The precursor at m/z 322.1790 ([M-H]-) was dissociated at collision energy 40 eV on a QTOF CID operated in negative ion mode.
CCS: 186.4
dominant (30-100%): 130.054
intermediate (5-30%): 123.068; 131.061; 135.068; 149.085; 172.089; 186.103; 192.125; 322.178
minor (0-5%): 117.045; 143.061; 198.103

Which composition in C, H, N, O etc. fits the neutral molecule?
C17H21N7
Molecular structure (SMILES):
CNc1cc(N2CCN(Cc3nc4ccccc4[nH]3)CC2)ncn1
